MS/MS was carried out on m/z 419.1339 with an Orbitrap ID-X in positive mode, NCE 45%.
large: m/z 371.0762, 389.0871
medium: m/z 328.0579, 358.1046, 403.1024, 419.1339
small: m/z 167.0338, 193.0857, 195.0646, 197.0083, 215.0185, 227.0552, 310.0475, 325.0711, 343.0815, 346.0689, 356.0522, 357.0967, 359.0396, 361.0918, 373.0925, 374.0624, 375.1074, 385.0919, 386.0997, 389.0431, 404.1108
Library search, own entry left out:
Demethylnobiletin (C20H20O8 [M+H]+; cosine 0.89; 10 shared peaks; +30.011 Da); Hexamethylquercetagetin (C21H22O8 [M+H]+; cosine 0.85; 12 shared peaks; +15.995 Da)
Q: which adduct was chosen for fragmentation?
[M+H]+
Anyone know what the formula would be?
C21H22O9
Major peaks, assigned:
403.1024 C20H19O9+; 389.0871 C19H17O9+; 386.0997 C20H18O8+; 385.0919 C20H17O8+; 371.0762 C19H15O8+; 361.0918 C18H17O8+; 358.1046 C19H18O7+; 343.0815 C18H15O7+
Resolved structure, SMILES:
COc1cc(-c2cc(=O)c3c(O)c(OC)c(OC)c(OC)c3o2)cc(OC)c1OC
Q: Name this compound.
Gardenin A
